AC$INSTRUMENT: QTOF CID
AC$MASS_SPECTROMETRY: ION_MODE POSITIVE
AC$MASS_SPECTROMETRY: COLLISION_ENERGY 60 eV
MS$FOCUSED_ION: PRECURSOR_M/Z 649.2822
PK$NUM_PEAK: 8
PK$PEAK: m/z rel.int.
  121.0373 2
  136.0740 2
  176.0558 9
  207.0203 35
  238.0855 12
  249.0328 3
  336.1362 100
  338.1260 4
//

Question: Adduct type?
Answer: [2M+Na]+
Question: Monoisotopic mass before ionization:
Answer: 313.1460
Question: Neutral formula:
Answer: C14H23N3O3S
Question: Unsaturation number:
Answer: 5
Question: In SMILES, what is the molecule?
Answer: Cc1cc(NC(=O)C(C)SCC(=O)NC(C)C(C)C)no1
